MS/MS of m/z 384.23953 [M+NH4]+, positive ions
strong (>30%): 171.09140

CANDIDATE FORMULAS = C12H28FN8O2P (0.0 ppm), C21H26N4O2 (+0.4 ppm), C18H35FO2S2 (-1.5 ppm), C20H30O6 (+4.0 ppm), C18H32F2O3S (+4.6 ppm); 22 CHNOPSFCl formulas within 5 ppm
FORMULA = C21H26N4O2
FRAGMENTS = 171.09140 C11H11N2+
SMILES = COC1C2CC3CN(C(=O)NCc4cnc(C)n4-c4ccccc4)C1C3C2
INSTRUMENT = Orbitrap ID-X
COLLISION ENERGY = NCE 20
